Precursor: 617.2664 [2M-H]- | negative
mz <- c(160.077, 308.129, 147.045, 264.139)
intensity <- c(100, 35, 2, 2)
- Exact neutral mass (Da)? 309.1365
- Assigned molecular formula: C19H19NO3
- Give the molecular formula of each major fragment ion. 308.129 C19H18NO3-; 160.077 C10H10NO-
- Compound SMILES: OC(=O)CC(NC(=O)c1cccc2c1CCC2)c1ccccc1
- MS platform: Bruker timsTOF Pro 2
- Energy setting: 60 eV
- Collision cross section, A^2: 240.1
